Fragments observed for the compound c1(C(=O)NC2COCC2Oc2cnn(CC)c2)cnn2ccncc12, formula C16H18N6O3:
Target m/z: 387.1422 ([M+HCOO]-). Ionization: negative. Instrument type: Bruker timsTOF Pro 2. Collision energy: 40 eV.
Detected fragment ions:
118.0420 <100> C6H4N3-
199.0623 <3> C10H7N4O-
222.0885 <3> C10H12N3O3-
229.0734 <6> C11H9N4O2-
341.1352 <7> C16H17N6O3-
CCS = 185.2
